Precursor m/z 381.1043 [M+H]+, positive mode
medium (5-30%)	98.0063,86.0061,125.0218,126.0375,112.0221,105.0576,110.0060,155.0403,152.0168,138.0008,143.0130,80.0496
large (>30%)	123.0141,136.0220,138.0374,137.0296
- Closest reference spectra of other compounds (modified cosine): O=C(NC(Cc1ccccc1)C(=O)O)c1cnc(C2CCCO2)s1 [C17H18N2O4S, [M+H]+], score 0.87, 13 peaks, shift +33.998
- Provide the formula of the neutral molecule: C18H21ClN2O3S
- What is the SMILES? CC(C)COc1ccc(NC(=O)c2cnc(C3CCCO3)s2)cc1Cl
- Instrument: Bruker timsTOF Pro 2
- Collision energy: 60 eV
- Collision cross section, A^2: 194.9
